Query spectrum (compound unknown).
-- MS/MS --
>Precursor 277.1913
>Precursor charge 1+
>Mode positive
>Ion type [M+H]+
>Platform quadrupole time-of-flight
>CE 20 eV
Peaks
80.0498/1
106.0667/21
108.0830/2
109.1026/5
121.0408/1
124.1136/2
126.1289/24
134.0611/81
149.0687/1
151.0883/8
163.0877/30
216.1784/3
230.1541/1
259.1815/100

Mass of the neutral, [M+H]+ basis: 277.1913 - 1.0073 = 276.1840 Da
Got 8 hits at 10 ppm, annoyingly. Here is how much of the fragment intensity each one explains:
C16H24N2O2 +0.9 ppm, 100%
C11H25ClN6 +4.0 ppm, 14%
C9H21FN8O +6.5 ppm, 48%
Fragment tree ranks C16H24N2O2 first (+0.9 ppm, RDBE 6).
Going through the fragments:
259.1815 C16H23N2O+, loss of water (H2O)
163.0877 C9H11N2O+, loss of C7H14O
151.0883 C8H11N2O+, loss of C8H14O
134.0611 C8H8NO+, loss of C8H17NO
126.1289 C8H16N+, loss of C8H9NO2
109.1026 C8H13+, loss of C8H12N2O2
106.0667 C7H8N+, loss of C9H17NO2
Substructures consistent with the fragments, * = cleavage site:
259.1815 *C1(CNC(=O)c2[nH]ccc2C2CC2)CCC(C)CC1
163.0877 *CNC(=O)c1[nH]ccc1C1CC1
151.0883 *NC(=O)c1[nH]ccc1C1CC1
134.0611 *C(=O)c1[nH]ccc1C1CC1
Match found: C16H24N2O2 / CC1CCC(O)(CNC(=O)c2[nH]ccc2C2CC2)CC1
